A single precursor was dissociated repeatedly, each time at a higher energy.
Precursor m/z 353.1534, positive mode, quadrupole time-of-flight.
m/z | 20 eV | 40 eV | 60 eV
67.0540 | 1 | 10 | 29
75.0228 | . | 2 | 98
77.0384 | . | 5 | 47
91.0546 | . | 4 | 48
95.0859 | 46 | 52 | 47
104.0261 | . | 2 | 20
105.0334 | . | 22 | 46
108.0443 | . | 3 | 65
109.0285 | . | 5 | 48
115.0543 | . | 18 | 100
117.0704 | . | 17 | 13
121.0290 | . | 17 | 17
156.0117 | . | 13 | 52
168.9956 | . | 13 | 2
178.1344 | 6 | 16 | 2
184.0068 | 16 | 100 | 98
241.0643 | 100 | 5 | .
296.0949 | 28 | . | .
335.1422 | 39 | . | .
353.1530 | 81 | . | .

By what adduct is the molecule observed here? [M+H]+
Product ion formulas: 335.1422 C17H23N2O3S+, 296.0949 C14H18NO4S+, 241.0643 C10H13N2O3S+, 184.0068 C7H6NO3S+, 168.9956 C7H5O3S+, 156.0117 C6H6NO2S+, 105.0334 C7H5O+, 104.0261 C7H4O+
Which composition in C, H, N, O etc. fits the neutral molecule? C17H24N2O4S
Structure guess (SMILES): OCC1CCC(NS(=O)(=O)c2cccc(C(=O)NCC=C)c2)CC1
